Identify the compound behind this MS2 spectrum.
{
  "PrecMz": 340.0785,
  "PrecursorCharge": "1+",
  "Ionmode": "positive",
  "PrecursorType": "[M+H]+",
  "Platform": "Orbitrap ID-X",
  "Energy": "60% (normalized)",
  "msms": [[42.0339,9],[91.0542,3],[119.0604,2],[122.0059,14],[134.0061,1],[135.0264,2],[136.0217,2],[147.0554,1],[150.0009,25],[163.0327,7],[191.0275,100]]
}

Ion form [M+H]+; neutral M computed as 340.0785 - 1.0073 = 339.0712.
Neutral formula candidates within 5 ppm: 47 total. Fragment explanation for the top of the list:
C14H17N3O3S2 +0.3 ppm, 100%
C12H11F2N7OS -0.5 ppm, 100%
C7H14F4N5O4P -2.2 ppm, 86%
C9H12F3N7O2S -3.8 ppm, 100%
Fragment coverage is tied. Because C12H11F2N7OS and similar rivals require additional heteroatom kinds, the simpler C14H17N3O3S2 is chosen (+0.3 ppm; RDBE 8).
Explaining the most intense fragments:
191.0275 C9H7N2OS+, loss of C5H11NO2S
163.0327 C8H7N2S+, loss of C6H11NO3S
42.0339 C2H4N+, loss of C12H14N2O3S2
Likely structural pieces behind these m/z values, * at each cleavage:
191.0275 *C(=O)c1cn(C)nc1-c1cccs1
163.0327 *c1cn(C)nc1-c1cccs1
Everything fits Cn1cc(C(=O)N2CCC(S(C)(=O)=O)C2)c(-c2cccs2)n1, a C14H17N3O3S2 molecule.
